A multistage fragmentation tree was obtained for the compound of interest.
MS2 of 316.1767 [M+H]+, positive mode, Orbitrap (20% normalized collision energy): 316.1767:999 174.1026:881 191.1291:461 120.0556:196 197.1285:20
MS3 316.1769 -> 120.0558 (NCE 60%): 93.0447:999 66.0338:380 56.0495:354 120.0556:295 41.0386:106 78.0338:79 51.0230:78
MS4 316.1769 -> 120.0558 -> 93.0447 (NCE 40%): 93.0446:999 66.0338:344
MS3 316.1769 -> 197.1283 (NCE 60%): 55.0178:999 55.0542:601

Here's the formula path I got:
C16H22N5O2+ -(C10H16N2O2)-> C6H6N3+ -(CHN)-> C5H5N2+
C16H22N5O2+ -(C6H5N3)-> C10H17N2O2+
Question: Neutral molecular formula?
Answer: C16H21N5O2
Question: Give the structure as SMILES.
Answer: CC(C)C(NC(=O)C1CCCC(=O)N1)c1nnc2ccccn12
